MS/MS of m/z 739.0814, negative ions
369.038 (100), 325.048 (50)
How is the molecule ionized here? [2M-H]-. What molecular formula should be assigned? C12H13F3N2O6S. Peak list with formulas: 325.048 C11H12F3N2O4S-. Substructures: carboxylic acid; sulfonamide; pyridine; morpholine; trifluoromethyl. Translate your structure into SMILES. O=C(O)C1CN(S(=O)(=O)c2ccc(OCC(F)(F)F)nc2)CCO1. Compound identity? 4-{[6-(2,2,2-trifluoroethoxy)pyridin-3-yl]sulfonyl}morpholine-2-carboxylic acid. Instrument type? Bruker timsTOF Pro 2. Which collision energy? 40 eV. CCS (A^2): 236.0.
